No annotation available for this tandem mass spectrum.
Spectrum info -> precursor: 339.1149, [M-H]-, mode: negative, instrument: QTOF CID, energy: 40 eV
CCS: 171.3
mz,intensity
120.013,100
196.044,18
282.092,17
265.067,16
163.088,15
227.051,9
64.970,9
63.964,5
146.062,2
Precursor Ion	C14H19N4O4S-
Formula	C14H20N4O4S
Rdbe	7
Name	N-{2-[(methylcarbamoyl)amino]ethyl}-3-[(prop-2-en-1-yl)sulfamoyl]benzamide
Smiles	C=CCNS(=O)(=O)c1cccc(C(=O)NCCNC(=O)NC)c1
